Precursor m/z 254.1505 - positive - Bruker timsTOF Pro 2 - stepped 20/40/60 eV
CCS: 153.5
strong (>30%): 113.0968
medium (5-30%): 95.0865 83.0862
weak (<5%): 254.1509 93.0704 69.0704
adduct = [M+H]+
candidate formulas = C12H19N3O3 (+2.3 ppm), C10H21F2N3S (+3.2 ppm), C11H24ClNO3 (-4.9 ppm), C12H22ClF2N (+9.2 ppm); 9 CHNOPSFCl formulas within 10 ppm
formula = C12H19N3O3
precursor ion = C12H20N3O3+
fragments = 113.0968 C7H13O+, 95.0865 C7H11+, 83.0862 C6H11+
smiles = CCC1(C(=O)NCc2nc(C)no2)CCOCC1
